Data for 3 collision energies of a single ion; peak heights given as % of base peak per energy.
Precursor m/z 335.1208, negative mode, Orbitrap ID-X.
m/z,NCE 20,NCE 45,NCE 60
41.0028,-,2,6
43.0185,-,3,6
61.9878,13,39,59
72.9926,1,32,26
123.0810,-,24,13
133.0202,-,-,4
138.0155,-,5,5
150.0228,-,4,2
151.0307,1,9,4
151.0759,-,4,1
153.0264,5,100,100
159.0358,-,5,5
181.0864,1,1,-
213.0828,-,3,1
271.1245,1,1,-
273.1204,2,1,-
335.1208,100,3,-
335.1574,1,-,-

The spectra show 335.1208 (C17H17F2N2O3-) as the strongest signal at low energy, with 153.0264 (C7H3F2N2-) taking its place at high energy.
{"adduct": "[M-H]-", "fragments": "153.0264 C7H3F2N2-; 123.0810 C8H11O-; 72.9926 C2HO3-", "formula": "C17H18F2N2O3", "smiles": "N#Cc1cc(F)c(N2CCC(C3CCC(C(=O)O)O3)CC2)c(F)c1"}
